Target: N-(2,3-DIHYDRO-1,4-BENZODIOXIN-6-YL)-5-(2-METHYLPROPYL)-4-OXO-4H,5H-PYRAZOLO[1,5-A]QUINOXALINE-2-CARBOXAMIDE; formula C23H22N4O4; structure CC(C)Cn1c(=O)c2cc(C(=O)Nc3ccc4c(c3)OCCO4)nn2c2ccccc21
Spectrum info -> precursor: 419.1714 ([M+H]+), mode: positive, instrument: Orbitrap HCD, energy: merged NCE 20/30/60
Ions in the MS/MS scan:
• [149.0232, 2] C8H5O3+
• [156.0555, 14] C9H6N3+
• [212.0457, 17] C11H6N3O2+
• [230.0560, 65]
• [268.1081, 21] C15H14N3O2+
• [286.1187, 100]
• [419.1707, 45] C23H23N4O4+
